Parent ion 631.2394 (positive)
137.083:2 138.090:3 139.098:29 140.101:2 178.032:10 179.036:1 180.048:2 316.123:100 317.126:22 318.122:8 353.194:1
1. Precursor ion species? [2M+H]+
2. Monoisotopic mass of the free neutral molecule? 315.1154
3. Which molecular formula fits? C15H17N5OS
4. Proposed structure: s1ccc(-c2nc(CN3CCn4c(C)nnc4C3)c(C)o2)c1
5. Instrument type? Bruker timsTOF Pro 2
6. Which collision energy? 40 eV
7. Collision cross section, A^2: 240.1
